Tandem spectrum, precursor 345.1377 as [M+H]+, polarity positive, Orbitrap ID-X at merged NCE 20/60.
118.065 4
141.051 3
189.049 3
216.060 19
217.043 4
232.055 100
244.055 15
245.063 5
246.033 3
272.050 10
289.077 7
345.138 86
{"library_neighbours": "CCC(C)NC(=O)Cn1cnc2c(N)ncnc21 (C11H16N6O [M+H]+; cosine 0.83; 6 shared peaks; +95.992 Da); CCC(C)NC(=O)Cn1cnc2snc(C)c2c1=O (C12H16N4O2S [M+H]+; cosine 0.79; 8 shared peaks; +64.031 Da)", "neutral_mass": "344.1307", "formula": "C17H20N4O2S", "fragments": "289.077 C13H13N4O2S+, 272.050 C13H10N3O2S+, 244.055 C12H10N3OS+, 232.055 C11H10N3OS+, 216.060 C11H10N3S+", "smiles": "CCC(C)NC(=O)Cn1cnc2c(sc3nc(C)cc(C)c32)c1=O"}
